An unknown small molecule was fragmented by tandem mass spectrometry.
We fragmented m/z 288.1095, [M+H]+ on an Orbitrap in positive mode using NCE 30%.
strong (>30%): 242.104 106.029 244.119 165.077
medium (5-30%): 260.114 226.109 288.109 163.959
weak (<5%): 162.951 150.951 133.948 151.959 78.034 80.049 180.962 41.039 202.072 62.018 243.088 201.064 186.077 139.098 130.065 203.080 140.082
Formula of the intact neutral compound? C13H13N5O3
Structure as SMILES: O=C(Nc1nnc(C)n1C1CC1)c1ccc(C(=O)O)nc1
